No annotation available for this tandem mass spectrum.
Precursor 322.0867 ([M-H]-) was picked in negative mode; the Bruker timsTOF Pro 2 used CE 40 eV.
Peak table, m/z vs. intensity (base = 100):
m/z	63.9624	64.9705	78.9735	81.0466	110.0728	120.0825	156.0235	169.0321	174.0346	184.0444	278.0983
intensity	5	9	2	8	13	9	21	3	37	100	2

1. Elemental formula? C14H17N3O4S
2. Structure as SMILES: c1c(C(=O)O)cc(C)c(C)c1S(=O)(=O)NCc1cnn(C)c1
3. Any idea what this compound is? 3,4-dimethyl-5-{[(1-methyl-1H-pyrazol-4-yl)methyl]sulfamoyl}benzoic acid
